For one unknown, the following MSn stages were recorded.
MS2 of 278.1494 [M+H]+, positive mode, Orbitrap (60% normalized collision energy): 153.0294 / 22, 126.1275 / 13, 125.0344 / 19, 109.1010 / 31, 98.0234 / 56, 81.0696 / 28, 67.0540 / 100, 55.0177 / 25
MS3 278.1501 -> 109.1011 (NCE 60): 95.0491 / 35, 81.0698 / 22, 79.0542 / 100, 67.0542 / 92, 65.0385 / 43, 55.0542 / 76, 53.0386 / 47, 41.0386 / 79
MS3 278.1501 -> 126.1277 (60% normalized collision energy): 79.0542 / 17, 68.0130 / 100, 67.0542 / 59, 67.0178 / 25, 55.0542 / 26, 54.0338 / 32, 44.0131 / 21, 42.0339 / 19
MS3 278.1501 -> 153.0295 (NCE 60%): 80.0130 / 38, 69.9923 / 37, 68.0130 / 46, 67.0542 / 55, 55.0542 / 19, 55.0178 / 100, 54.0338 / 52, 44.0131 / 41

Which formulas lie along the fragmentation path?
C14H20N3O3+ -(C6H7N3O3)-> C8H13+
C14H20N3O3+ -(C6H4N2O3)-> C8H16N+
C14H20N3O3+ -(C8H15N)-> C6H5N2O3+
{"formula": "C14H19N3O3", "smiles": "CC1(C)CC2CN(C(=O)Cc3cc(=O)[nH]c(=O)[nH]3)CC21"}
